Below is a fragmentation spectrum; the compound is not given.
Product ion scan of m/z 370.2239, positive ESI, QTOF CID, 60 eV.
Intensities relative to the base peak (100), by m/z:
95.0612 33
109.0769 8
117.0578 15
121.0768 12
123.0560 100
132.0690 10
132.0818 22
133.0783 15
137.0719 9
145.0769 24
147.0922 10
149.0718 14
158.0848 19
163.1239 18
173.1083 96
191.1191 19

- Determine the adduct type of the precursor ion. [M+H]+
- Monoisotopic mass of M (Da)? 369.2165
- Write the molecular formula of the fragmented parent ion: C20H28N5O2+
- What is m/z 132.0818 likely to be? C9H10N+
- Which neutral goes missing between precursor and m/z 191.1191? C9H13N3O
- Formula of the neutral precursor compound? C20H27N5O2
- Write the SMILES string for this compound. Cn1cc(C(=O)Nc2ccc(N3CCOCC3)cn2)c(C2CCCCC2)n1
